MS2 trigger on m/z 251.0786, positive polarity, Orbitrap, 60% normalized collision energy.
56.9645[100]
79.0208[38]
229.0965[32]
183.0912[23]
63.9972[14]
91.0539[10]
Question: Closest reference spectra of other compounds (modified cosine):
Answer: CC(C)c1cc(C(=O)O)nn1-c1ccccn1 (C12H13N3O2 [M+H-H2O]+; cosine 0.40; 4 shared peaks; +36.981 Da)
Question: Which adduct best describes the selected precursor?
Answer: [M+Na]+
Question: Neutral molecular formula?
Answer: C13H12N2O2
Question: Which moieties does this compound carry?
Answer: carboxylic acid; benzene ring; pyrazole
Question: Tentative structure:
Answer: O=C(O)c1nn(-c2ccccc2)c2c1CCC2
